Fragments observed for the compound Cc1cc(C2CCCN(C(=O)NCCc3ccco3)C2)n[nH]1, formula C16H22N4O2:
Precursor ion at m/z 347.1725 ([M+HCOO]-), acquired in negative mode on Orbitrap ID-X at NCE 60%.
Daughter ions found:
44.9977;100 95.0610;9 [C5H7N2-] 164.1187;37 [C9H14N3-]
